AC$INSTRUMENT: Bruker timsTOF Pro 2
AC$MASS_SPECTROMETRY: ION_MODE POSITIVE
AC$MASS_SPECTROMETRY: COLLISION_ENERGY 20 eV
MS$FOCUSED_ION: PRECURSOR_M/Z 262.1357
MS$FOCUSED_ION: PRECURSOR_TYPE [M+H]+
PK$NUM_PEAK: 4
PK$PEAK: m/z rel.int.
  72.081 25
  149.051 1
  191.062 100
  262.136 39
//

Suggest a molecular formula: C14H16FN3O. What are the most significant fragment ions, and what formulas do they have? 191.062 C10H8FN2O+; 72.081 C4H10N+. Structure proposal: O=C(CCc1nc2c(F)cccc2[nH]1)N1CCCC1.
